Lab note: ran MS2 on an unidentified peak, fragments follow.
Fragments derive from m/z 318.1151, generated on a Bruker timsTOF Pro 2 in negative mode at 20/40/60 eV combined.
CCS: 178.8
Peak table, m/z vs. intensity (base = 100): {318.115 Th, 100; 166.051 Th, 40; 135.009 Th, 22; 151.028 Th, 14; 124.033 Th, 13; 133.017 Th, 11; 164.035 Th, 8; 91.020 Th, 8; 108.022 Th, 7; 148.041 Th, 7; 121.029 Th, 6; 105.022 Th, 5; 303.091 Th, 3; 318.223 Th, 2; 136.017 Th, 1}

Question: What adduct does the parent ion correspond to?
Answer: [M-H]-
Question: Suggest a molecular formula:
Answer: C17H18FNO4
Question: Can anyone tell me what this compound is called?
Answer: N-[2-(3-fluoro-4-methoxyphenyl)ethyl]-2-hydroxy-4-methoxybenzamide
Question: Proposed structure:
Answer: COc1ccc(C(=O)NCCc2ccc(OC)c(F)c2)c(O)c1
